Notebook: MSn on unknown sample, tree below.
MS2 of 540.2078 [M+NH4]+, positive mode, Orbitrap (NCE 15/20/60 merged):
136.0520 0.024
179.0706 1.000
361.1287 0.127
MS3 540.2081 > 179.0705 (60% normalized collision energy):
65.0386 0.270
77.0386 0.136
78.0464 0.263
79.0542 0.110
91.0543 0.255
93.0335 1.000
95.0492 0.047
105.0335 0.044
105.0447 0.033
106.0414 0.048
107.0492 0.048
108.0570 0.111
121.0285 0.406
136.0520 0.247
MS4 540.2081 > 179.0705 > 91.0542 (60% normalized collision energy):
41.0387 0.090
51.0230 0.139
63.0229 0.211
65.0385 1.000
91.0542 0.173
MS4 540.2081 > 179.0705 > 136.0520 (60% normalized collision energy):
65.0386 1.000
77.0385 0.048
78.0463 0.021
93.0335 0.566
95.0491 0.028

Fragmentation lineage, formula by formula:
C25H34NO12+ -(C15H23NO9)-> C10H11O3+ -(C3H4O3)-> C7H7+
C25H34NO12+ -(C15H23NO9)-> C10H11O3+ -(C2H3O)-> C8H8O2+
1. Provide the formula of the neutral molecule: C25H30O12
2. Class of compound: Phenylpropanoids and polyketides > Tannins
3. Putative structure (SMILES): COC(=O)c1c(C)cc(OC(=O)c2c(C)cc(OC)cc2OC)cc1OC1OC(CO)C(O)C(O)C1O
